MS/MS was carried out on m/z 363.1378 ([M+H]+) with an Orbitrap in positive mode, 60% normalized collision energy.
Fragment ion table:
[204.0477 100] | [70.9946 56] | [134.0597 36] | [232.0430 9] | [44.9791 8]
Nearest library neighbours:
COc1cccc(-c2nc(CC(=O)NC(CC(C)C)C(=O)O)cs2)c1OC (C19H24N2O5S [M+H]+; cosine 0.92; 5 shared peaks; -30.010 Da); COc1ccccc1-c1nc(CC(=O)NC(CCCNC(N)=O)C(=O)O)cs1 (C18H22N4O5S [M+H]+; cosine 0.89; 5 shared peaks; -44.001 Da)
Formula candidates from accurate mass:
C18H19F5O2 (0.0 ppm), C18H22N2O4S (+1.4 ppm), C15H29ClF2OS2 (-3.1 ppm), C14H21F2N4O3P (-3.9 ppm); 51 CHNOPSFCl formulas within 5 ppm
Proposed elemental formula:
C18H22N2O4S
Can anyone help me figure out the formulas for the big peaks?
232.0430 C12H10NO2S+, 204.0477 C11H10NOS+, 134.0597 C8H8NO+
What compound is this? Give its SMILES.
COc1ccccc1-c1nc(CC(=O)NC(CC(C)C)C(=O)O)cs1
